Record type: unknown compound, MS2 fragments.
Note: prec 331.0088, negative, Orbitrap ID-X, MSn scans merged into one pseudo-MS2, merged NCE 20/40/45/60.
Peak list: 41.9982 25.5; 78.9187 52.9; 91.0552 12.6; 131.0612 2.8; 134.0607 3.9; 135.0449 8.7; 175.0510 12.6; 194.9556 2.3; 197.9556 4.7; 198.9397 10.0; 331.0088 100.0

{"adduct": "[M-H]-", "neutral_mass": "332.0160", "precursor_ion": "C15H12BrN2O2-", "fragments": "197.9556 C7H5BrNO-, 175.0510 C9H7N2O2-, 134.0607 C8H8NO-, 91.0552 C7H7-, 78.9187 Br-, 41.9982 CNO-", "diagnostic_ions": "78.9187 = bromide; 41.9982 = cyanate", "formula": "C15H13BrN2O2", "rdbe": "10", "groups": "amide, benzene ring, aryl bromide", "smiles": "Cc1cccc(C(=O)NNC(=O)c2cccc(Br)c2)c1"}
